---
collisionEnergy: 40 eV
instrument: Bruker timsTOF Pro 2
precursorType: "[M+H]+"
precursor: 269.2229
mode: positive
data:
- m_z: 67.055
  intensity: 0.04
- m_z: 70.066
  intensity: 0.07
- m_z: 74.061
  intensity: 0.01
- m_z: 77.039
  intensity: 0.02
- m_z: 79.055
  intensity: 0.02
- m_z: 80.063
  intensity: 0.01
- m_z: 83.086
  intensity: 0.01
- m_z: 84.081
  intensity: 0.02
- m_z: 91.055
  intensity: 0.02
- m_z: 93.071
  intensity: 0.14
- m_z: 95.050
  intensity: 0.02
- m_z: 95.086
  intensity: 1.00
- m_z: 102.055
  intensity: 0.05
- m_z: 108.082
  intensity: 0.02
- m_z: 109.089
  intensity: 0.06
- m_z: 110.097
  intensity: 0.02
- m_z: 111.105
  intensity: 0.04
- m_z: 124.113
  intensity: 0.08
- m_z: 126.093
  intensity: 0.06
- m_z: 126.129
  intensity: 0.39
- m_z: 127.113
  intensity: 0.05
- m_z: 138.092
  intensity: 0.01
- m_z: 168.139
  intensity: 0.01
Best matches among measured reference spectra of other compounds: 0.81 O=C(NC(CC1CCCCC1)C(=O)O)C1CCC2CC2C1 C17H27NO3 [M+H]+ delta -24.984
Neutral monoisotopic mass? 268.2151
Elemental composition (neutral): C15H28N2O2
Functional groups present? amide, methoxy, primary amine
Tentative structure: COC1(C)CC(N(C)C(=O)CC2(N)CCC2)C1(C)C
Compound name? 2-(1-aminocyclobutyl)-N-(3-methoxy-2,2,3-trimethylcyclobutyl)-N-methylacetamide
